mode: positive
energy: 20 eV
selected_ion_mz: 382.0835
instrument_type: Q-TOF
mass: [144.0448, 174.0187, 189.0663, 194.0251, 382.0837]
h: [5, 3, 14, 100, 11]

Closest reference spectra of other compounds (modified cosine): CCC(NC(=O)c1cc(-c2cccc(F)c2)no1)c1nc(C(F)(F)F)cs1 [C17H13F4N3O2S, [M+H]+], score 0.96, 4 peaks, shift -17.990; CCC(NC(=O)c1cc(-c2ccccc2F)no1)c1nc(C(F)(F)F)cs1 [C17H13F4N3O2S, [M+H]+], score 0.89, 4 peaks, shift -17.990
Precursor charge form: [M+H]+
Formulas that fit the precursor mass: C17H14F3N3O2S (+0.9 ppm), C15H11N9O2S (+1.5 ppm), C9H18F3N5O4S2 (+2.6 ppm), C22H11N3O4 (+3.3 ppm); 157 CHNOPSFCl formulas within 10 ppm
Molecular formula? C17H14F3N3O2S
Inferred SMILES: CCC(NC(=O)c1cc(-c2ccccc2)no1)c1nc(C(F)(F)F)cs1
